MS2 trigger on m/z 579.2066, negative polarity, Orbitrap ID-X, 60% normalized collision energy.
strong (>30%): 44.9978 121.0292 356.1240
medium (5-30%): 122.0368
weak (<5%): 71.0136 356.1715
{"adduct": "[M+HCOO]-", "candidate_formulas": "C19H26F4N10O4 (+1.8 ppm), C21H38ClF2N2O7P (+2.0 ppm), C27H34O11 (-3.2 ppm), C17H36F5N4O5PS (+3.7 ppm); 222 CHNOPSFCl formulas within 5 ppm", "formula": "C27H34O11", "precursor_ion": "C28H35O13-", "fragments": "356.1240 C20H20O6-, 121.0292 C7H5O2-, 44.9978 CHO2-", "class": "Lignans, neolignans and related compounds > Lignan glycosides", "smiles": "COc1ccc(C2OCC3C(c4ccc(OC5OC(CO)C(O)C(O)C5O)c(OC)c4)OCC23)cc1OC", "name": "Phillyrin", "main_family": "Oleaceae"}
